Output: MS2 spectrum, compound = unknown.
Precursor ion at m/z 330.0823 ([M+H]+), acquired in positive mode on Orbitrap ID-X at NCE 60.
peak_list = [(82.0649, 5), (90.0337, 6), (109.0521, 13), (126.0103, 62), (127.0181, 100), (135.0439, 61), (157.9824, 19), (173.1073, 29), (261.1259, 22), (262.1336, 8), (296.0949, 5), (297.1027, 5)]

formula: C17H16ClN3S
smiles: N#Cc1cc2c(nc1SCc1ccc(Cl)nc1)CCCCC2
